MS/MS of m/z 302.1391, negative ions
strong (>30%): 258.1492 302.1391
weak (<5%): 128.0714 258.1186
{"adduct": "[M-H]-", "candidate_formulas": "C18H22FNS (+2.2 ppm), C17H21NO4 (-2.2 ppm), C8H23FN5O4P (-2.6 ppm), C8H20F3N7S (+3.6 ppm), C10H21N7O2S (-4.5 ppm); 12 CHNOPSFCl formulas within 5 ppm", "formula": "C17H21NO4", "groups": "carboxylic acid; amide; benzene ring; piperidine", "smiles": "N1(C(=O)C2Cc3cc(C)c(C)cc3O2)CCCC(C(=O)O)C1", "instrument": "Orbitrap ID-X", "collision_energy": "NCE 20%"}
